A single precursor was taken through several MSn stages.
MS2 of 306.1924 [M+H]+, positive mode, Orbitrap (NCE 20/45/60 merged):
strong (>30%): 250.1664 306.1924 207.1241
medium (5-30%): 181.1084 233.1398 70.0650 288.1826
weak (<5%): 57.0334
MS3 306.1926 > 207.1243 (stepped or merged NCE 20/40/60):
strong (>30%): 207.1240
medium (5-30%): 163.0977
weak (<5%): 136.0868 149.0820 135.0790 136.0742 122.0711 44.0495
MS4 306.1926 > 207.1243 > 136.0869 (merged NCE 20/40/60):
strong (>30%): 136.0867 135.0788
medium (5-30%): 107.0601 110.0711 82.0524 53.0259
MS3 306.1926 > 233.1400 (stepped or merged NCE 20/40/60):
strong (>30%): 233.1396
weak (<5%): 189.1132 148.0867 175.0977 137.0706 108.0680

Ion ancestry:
C15H24N5O2+ -(C5H9NO)-> C10H15N4O+ -(C3H5NO)-> C7H10N3+
C15H24N5O2+ -(C3H7NO)-> C12H17N4O+
FORMULA	C15H23N5O2
SMILES	CCC(=O)N1CCN(c2cc(N3CCOCC3)cnn2)CC1
